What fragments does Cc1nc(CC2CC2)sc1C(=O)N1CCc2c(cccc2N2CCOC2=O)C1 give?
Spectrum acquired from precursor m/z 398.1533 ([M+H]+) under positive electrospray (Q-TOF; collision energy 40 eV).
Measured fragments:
m/e RelativeIntensity annotation
108.081 0.027 C7H10N+
112.022 0.162 C5H6NS+
130.065 0.066 C9H8N+
152.054 0.292 C8H10NS+
158.097 0.116 C11H12N+
180.048 1.000 C9H10NOS+
202.087 0.149 C12H12NO2+
217.097 0.141 C12H13N2O2+
245.093 0.032 C13H13N2O3+
398.155 0.095 C21H24N3O3S+
CCS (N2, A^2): 195.3
